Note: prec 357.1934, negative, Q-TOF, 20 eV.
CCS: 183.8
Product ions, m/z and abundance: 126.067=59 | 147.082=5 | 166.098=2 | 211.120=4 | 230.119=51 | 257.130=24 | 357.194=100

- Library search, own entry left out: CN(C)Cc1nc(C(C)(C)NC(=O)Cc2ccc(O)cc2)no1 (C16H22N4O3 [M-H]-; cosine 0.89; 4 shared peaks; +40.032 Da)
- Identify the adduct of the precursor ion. [M-H]-
- Exact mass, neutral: 358.2005
- Predicted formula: C19H26N4O3
- What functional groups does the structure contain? amide; phenol; tertiary amine; benzene ring
- Report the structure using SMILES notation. CN(C)Cc1nc(C(C)(C)NC(=O)C2CCCc3c(O)cccc32)no1
